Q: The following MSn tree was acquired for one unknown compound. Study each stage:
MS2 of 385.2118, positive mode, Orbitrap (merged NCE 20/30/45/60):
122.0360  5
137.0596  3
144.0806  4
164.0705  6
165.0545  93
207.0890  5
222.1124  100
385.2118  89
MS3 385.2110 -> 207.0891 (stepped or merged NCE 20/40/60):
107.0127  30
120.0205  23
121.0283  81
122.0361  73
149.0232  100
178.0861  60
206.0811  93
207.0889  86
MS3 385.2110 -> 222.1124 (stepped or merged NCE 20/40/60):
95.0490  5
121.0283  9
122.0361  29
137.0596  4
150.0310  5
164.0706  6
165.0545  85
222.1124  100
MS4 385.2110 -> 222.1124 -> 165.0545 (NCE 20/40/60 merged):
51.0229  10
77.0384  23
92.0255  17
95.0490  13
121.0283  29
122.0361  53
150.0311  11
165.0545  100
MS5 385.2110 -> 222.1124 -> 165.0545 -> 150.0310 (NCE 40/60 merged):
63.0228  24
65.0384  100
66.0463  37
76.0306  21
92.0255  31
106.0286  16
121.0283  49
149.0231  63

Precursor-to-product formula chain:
C22H29N2O4+ -(C11H16NO)-> C11H13NO3+
C22H29N2O4+ -(C10H13NO)-> C12H16NO3+ -(C3H7N)-> C9H9O3+ -(CH3)-> C8H6O3+
What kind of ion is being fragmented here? [M+H]+
Formula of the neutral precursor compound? C22H28N2O4
Which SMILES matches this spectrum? COc1cccc(C(=O)NCCCN2CCOC(c3ccccc3)C2)c1OC
